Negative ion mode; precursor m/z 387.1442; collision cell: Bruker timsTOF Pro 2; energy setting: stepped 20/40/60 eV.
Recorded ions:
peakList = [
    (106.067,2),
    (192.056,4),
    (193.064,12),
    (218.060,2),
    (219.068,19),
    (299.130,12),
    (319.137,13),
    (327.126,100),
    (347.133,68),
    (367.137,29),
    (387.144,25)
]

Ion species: [M-H]-
Which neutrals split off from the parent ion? FH (hydrogen fluoride) to 367.137
Assigned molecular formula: C20H19F3N4O
Substructures: amide, benzene ring, imidazole, pyrimidine, trifluoromethyl
What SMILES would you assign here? O=C(Nc1ccc(-c2cn3cccnc3n2)cc1)C1CCCCC1C(F)(F)F
